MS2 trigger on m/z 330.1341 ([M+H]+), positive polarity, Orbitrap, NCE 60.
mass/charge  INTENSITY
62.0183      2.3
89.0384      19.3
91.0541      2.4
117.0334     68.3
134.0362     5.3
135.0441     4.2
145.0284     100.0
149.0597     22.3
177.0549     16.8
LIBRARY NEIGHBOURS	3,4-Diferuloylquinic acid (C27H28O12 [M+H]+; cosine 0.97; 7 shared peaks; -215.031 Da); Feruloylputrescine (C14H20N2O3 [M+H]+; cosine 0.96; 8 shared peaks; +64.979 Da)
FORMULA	C18H19NO5
FRAGMENTS	177.0549 C10H9O3+, 149.0597 C9H9O2+, 145.0284 C9H5O2+, 117.0334 C8H5O+, 89.0384 C7H5+
CLASS	Hydroxycinnamic acids and derivatives
NAME	N-Feruloyloctopamine
SMILES	COc1cc(C=CC(=O)NCC(O)c2ccc(O)cc2)ccc1O
REPORTED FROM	Solanum melongena, Caroxylon tetrandrum, Solanum tuberosum and others
